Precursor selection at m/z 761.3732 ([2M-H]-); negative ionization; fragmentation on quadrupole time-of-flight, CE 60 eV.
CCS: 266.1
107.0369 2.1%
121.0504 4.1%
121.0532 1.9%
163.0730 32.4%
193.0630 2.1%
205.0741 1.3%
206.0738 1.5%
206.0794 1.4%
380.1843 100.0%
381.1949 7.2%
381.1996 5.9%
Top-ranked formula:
C19H23N7O2
Structural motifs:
amide, methoxy, benzene ring
Structure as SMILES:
COc1ccccc1C1(CNC(=O)c2nc(C)n(-c3nnc[nH]3)n2)CCCC1
